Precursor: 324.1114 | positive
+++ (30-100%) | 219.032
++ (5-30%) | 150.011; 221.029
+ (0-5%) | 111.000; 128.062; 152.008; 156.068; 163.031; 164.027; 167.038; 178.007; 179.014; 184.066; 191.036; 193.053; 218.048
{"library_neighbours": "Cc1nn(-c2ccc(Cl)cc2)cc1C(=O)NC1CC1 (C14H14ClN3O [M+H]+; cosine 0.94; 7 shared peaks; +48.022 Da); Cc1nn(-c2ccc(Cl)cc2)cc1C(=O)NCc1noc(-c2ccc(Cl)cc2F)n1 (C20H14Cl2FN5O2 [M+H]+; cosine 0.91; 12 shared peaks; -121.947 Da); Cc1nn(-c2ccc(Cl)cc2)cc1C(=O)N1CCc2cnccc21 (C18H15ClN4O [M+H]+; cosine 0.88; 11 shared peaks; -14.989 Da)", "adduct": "[M+H]+", "neutral_mass": "323.1037", "formula": "C15H18ClN3O3", "groups": "amide, alcohol, benzene ring, pyrazole, aryl chloride", "smiles": "Cc1nn(-c2ccc(Cl)cc2)cc1C(=O)NC(C)(CO)CO", "name": "1-(4-chlorophenyl)-N-(1,3-dihydroxy-2-methylpropan-2-yl)-3-methyl-1H-pyrazole-4-carboxamide", "instrument": "Bruker timsTOF Pro 2", "collision_energy": "40 eV", "ccs": "180.6"}
